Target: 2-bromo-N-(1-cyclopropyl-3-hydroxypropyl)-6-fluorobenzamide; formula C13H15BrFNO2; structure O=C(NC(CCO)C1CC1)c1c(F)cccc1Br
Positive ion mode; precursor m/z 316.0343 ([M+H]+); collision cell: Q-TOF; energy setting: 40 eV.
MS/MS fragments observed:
{77.039:7[C6H5+] 79.055:7 81.071:4[C6H9+] 98.098:2[C6H12N+] 174.940:2 186.955:2 199.950:6[C7H4BrFN+] 200.935:100[C7H3BrFO+] 217.962:18[C7H6BrFNO+]}
